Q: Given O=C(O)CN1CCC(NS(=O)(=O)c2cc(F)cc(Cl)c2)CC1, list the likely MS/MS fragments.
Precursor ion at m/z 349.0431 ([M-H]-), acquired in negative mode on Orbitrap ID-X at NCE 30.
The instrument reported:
m/z (Th):
63.962 144.002 184.034 192.953 207.964 241.091 247.996 269.076 305.054 349.044
height:
10 8 4 21 27 31 13 4 100 24
